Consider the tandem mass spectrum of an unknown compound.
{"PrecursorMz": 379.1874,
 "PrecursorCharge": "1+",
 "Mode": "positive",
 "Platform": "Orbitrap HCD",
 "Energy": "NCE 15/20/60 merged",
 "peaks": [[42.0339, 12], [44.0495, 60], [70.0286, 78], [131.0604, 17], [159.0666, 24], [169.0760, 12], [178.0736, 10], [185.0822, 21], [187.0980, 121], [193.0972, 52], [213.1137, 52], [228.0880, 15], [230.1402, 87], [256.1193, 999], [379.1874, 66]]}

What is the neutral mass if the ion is [M+H]+? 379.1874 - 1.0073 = 378.1801 Da.
We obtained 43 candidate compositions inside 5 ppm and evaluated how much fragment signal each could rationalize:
C20H22N6O2 -0.8 ppm, 100%
C11H24FN10O2P -1.1 ppm, 96%
C17H23FN6O3 -3.8 ppm, 100%
Coverage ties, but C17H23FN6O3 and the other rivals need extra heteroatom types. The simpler C20H22N6O2 is right (-0.8 ppm; RDBE 13).
Assigned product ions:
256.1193 C13H14N5O+, loss of C7H9NO
230.1402 C12H16N5+, loss of C8H7NO2
187.0980 C10H11N4+, loss of C10H12N2O2
70.0286 C3H4NO+, loss of C17H19N5O
44.0495 C2H6N+, loss of C18H17N5O2
Correct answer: COc1ccccc1NC(=O)NCCn1nc(-c2cnccn2)cc1C1CC1 with formula C20H22N6O2
